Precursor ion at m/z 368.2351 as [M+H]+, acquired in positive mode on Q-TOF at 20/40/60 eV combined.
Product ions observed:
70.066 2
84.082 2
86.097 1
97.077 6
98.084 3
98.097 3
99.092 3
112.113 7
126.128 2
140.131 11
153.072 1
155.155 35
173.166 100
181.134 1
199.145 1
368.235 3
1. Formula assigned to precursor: C19H31FN3O3+
2. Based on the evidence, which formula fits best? C19H30FN3O3
3. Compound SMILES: C1(C)CN(CC(C)(C)O)CCN1C(=O)NCCc1ccc(OC)c(F)c1
